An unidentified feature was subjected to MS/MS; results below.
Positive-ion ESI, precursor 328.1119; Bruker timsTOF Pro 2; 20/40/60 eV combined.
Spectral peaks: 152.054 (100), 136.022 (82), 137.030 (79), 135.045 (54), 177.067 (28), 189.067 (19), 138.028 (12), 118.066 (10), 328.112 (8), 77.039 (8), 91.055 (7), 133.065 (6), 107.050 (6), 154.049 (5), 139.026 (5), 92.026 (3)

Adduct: [M+H]+
Formula: C17H17N3O2S
Rdbe: 11
Smiles: c1cccc(SC)c1NCc1nnc(-c2ccc(OC)cc2)o1
